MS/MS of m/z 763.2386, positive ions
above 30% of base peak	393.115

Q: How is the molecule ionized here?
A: [2M+Na]+
Q: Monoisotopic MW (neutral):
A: 370.1253
Q: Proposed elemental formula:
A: C16H17F3N4O3
Q: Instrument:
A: Bruker timsTOF Pro 2
Q: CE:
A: 20/40/60 eV combined
Q: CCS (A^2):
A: 242.9
